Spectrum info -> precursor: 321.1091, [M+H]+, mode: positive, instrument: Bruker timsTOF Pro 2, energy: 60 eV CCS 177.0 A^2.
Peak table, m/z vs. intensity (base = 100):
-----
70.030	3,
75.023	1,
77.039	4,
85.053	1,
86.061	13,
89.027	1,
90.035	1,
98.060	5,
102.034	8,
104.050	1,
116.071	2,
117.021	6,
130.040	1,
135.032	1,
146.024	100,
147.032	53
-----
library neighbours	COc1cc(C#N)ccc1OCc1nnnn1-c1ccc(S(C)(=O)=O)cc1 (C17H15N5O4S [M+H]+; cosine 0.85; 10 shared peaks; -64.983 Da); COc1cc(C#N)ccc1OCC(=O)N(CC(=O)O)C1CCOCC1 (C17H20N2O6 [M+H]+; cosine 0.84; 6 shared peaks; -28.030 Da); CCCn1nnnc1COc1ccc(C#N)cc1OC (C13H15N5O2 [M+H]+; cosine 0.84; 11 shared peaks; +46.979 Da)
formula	C15H16N2O6
precursor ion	C15H17N2O6+
diagnostic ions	77.039 = phenyl
smiles	COc1cc(C#N)ccc1OCC(=O)N1CCOCC1C(=O)O
